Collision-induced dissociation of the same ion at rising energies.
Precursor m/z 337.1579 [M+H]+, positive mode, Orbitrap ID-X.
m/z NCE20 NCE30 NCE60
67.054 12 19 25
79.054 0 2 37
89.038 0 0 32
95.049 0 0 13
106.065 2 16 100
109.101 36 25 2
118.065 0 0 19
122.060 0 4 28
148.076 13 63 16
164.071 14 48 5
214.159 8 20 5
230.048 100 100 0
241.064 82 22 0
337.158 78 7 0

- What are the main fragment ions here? 241.064 C10H13N2O3S+; 148.076 C9H10NO+; 118.065 C8H8N+; 109.101 C8H13+; 106.065 C7H8N+; 89.038 C7H5+; 79.054 C6H7+; 67.054 C5H7+
- Molecular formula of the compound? C17H24N2O3S
- Identify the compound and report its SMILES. CC(=O)NCc1ccc(S(=O)(=O)N2CC3(CCCCC3)C2)cc1
